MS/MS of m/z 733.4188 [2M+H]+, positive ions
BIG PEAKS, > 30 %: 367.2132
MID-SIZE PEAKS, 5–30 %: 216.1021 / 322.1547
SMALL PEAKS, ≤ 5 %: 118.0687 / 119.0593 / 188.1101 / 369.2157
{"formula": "C21H26N4O2", "fragments": "367.2132 C21H27N4O2+; 322.1547 C19H20N3O2+; 216.1021 C13H14NO2+", "groups": "amide; lactam; tertiary amine; benzene ring; pyridine", "name": "N-{3-[(dimethylamino)methyl]-5-methylphenyl}-1-methyl-5-oxo-2-(pyridin-3-yl)pyrrolidine-3-carboxamide", "smiles": "Cc1cc(CN(C)C)cc(NC(=O)C2CC(=O)N(C)C2c2cccnc2)c1", "instrument": "Bruker timsTOF Pro 2", "collision_energy": "stepped 20/40/60 eV", "ccs": "272.4"}
